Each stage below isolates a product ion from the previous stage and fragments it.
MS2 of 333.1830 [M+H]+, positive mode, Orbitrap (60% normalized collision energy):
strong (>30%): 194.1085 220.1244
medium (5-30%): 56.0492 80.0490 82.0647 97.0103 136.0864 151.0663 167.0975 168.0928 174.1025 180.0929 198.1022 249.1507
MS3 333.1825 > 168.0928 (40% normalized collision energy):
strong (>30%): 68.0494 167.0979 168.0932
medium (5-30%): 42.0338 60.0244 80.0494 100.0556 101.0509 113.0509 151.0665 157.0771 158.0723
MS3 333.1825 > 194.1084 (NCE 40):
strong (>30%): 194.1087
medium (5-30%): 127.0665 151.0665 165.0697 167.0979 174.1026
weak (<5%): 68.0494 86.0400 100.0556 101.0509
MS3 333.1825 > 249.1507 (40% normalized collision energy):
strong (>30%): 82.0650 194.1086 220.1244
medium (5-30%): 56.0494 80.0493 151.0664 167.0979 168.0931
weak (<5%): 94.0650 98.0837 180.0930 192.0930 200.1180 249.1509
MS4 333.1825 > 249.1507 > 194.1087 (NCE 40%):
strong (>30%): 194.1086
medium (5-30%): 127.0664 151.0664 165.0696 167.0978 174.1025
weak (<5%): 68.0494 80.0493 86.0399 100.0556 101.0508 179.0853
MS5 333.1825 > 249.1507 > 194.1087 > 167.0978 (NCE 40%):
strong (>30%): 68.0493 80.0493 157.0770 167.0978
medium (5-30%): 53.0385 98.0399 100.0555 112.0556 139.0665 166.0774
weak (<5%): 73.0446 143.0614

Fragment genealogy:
C16H22FN6O+ -(C8H11N3O)-> C8H11FN3+
C16H22FN6O+ -(C6H9N3O)-> C10H13FN3+
C16H22FN6O+ -(C3H4N2O)-> C13H18FN4+ -(C3H5N)-> C10H13FN3+ -(CHN)-> C9H12FN2+
- Formula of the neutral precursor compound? C16H21FN6O
- Molecular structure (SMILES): Cc1nnc(CN2CCN(c3nc(C4CC4)nc(C)c3F)CC2)o1
- Name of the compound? 2-cyclopropyl-5-fluoro-4-methyl-6-{4-[(5-methyl-1,3,4-oxadiazol-2-yl)methyl]piperazin-1-yl}pyrimidine
